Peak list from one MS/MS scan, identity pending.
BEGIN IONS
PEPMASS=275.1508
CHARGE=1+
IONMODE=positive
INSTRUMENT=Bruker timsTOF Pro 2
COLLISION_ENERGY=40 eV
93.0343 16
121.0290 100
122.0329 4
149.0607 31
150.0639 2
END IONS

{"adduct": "[M+H]+", "neutral_mass": "274.1430", "precursor_ion": "C14H19N4O2+", "fragments": "149.0607 C9H9O2+, 121.0290 C7H5O2+, 93.0343 C6H5O+", "formula": "C14H18N4O2", "rdbe": "8", "groups": "amide; benzene ring", "smiles": "CCOc1ccc(C(=O)N(C)Cc2ncnn2C)cc1", "name": "4-ethoxy-N-methyl-N-[(1-methyl-1H-1,2,4-triazol-5-yl)methyl]benzamide"}
